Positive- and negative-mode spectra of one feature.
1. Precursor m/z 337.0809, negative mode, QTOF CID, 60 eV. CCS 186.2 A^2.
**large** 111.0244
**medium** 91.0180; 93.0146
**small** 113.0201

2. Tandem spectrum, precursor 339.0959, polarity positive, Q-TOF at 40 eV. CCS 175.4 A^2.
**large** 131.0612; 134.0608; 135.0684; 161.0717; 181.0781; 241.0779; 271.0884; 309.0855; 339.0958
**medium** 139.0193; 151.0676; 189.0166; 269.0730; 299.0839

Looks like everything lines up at 338.0882 from 337.0809 as [M-H]-; 338.0886 from 339.0959 as [M+H]+ neutral.
1. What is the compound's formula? C16H13F3N2O3
2. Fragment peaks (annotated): from the [M+H]+ precursor, 309.0855 C15H12F3N2O2+; 299.0839 C16H12FN2O3+; 189.0166 C8H4F3O2+; 139.0193 C7H4FO2+; 135.0684 C8H9NO+
3. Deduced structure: O=C(Nc1cnc2c(c1)COCC2)c1c(F)cccc1OC(F)F
